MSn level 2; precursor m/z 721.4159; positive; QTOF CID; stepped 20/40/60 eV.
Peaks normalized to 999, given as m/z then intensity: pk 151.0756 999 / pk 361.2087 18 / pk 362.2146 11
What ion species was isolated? [2M+H]+
Top-ranked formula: C20H28N2O4
What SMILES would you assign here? COc1ccc(COC(=O)c2cc(C(C)C)n(C(C)(C)C)n2)cc1OC
